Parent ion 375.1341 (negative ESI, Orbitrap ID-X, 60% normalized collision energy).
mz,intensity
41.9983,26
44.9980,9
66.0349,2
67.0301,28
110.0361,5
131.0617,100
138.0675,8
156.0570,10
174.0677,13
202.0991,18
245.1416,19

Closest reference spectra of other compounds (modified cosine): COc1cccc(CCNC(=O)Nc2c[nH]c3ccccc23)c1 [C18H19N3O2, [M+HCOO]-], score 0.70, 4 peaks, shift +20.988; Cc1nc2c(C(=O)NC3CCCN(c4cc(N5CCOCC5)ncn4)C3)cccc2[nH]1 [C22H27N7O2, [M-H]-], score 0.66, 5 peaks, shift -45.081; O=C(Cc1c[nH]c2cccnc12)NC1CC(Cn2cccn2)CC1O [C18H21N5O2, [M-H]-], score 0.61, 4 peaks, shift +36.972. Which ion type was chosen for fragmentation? [M+Cl]-. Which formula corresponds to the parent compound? C17H20N6O2. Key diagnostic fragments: 41.9983 = cyanate. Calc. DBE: 11. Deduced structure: C(=O)(NCCN(CC)C(=O)c1cc(C)cc2cn[nH]c12)c1ccn[nH]1.
